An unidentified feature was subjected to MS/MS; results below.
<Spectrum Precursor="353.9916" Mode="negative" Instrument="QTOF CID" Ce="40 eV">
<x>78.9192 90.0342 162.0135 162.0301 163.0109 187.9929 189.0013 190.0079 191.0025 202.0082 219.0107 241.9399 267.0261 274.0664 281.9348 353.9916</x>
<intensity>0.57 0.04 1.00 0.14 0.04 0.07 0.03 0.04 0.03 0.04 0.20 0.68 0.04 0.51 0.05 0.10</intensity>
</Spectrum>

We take [M-H]-, so the intact neutral weighs 353.9916 + 1.0073 = 354.9989 Da.
Elemental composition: C13H14BrN3O2S, -0.4 ppm, RDBE 8.
Taking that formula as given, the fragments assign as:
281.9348 C9H5BrN3OS-, loss of C4H8O
274.0664 C13H12N3O2S-, loss of hydrogen bromide (BrH)
241.9399 C7H5BrN3S-, loss of C6H8O2
219.0107 C9H5N3O2S-, loss of C4H8Br
187.9929 C8H2N3OS-, loss of C5H11BrO
162.0135 C7H4N3S-, loss of C6H9BrO2
78.9192 Br-, loss of C13H13N3O2S; bromide
Fragment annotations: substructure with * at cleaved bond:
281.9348 *CC(=O)Nc1cc(-c2ccc(Br)s2)n[nH]1
274.0664 *c1ccc(-c2cc(NC(=O)COCC3CC3)[nH]n2)s1
241.9399 *Nc1cc(-c2ccc(Br)s2)n[nH]1
219.0107 *OCC(=O)Nc1cc(-c2ccc(*)s2)n[nH]1
Formula C13H14BrN3O2S - structure O=C(COCC1CC1)Nc1cc(-c2ccc(Br)s2)n[nH]1.
